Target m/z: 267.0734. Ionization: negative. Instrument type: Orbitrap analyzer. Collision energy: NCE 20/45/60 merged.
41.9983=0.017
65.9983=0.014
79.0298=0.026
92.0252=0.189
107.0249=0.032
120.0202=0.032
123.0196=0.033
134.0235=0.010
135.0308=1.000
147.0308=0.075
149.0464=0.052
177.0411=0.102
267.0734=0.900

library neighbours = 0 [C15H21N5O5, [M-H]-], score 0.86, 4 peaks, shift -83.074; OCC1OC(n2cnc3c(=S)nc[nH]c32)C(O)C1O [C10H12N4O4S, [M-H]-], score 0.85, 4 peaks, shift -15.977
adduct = [M-H]-
candidate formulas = C10H12N4O5 (-0.3 ppm), C10H20O4S2 (+1.4 ppm), C11H13FN4OS (+4.7 ppm); 16 CHNOPSFCl formulas within 5 ppm
formula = C10H12N4O5
precursor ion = C10H11N4O5-
fragments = 177.0411 C7H5N4O2-; 149.0464 C6H5N4O-; 147.0308 C6H3N4O-; 135.0308 C5H3N4O-; 120.0202 C5H2N3O-
neutral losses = C5H8O4 (an anhydropentose) to 135.0308
smiles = OCC1OC(n2ncc3c(O)ncnc32)C(O)C1O
